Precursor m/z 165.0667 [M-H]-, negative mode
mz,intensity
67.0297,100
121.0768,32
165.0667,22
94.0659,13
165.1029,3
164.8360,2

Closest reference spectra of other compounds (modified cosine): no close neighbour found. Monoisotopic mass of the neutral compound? 166.0742. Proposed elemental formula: C8H10N2O2. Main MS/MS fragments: 121.0768 C7H9N2-; 67.0297 C3H3N2-. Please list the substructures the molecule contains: carboxylic acid, pyrazole. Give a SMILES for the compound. O=C(O)c1ccnn1CC1CC1. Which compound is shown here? 1-(cyclopropylmethyl)-1H-pyrazole-5-carboxylic acid. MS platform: Orbitrap ID-X. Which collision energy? 15% (normalized).
